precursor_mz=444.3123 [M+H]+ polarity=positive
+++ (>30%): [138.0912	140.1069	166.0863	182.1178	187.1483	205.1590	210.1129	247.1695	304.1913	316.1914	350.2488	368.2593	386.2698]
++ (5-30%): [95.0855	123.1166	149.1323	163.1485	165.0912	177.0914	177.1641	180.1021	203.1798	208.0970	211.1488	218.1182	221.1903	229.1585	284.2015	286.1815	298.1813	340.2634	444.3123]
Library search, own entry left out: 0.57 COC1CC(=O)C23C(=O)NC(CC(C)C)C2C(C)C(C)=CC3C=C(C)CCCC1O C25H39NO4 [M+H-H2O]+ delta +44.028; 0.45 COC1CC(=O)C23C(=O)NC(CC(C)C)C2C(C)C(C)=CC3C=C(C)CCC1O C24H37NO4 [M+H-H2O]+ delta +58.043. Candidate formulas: C25H38FN5O (-2.3 ppm), C27H41NO4 (+3.3 ppm), C25H43F2NOS (+3.8 ppm), C22H39F2N5O2 (-4.9 ppm); 19 CHNOPSFCl formulas within 5 ppm. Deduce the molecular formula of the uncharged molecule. C27H41NO4. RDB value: 8. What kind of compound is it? Organoheterocyclic compounds > Isoindoles and derivatives. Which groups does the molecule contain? lactam; ketone. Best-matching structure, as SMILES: CC1=CC2C=C(C)C(C)C3C(CC(C)C)NC(=O)C23C(=O)CCC2OC(C)(C)OC2CC1. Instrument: Orbitrap ID-X. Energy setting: NCE 20.
